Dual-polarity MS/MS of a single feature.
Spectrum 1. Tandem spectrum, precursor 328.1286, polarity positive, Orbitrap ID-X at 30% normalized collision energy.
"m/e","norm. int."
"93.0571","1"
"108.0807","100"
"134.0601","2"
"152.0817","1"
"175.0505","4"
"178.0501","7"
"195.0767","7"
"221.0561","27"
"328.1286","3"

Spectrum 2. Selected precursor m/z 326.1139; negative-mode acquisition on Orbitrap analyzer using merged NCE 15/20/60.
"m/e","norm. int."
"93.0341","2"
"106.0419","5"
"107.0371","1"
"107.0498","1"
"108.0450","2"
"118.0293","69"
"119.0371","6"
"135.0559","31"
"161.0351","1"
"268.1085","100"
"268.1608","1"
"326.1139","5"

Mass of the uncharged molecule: 327.1213 from 328.1286 as [M+H]+, 327.1212 from 326.1139 as [M-H]-.
Q: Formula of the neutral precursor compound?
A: C17H17N3O4
Q: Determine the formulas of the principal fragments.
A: from the [M-H]- precursor, 268.1085 C15H14N3O2-; 135.0559 C7H7N2O-; 119.0371 C7H5NO-; 118.0293 C7H4NO-
Q: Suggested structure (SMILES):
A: Cc1ccc(NC(=O)NN=Cc2ccc(OCC(=O)O)cc2)cc1
Q: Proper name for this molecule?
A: {4-[(E)-{2-[(4-methylphenyl)carbamoyl]hydrazinylidene}methyl]phenoxy}acetic acid
